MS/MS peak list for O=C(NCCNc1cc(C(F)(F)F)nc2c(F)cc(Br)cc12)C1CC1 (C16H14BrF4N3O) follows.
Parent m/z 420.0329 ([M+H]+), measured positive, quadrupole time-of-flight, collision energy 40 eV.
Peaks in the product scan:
**low abundance, below 5%** 420.033 352.005 334.981
**less abundant, 5-30%** 308.965 69.034
**abundant, above 30% of base peak** 112.076
Ion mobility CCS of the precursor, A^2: 180.9
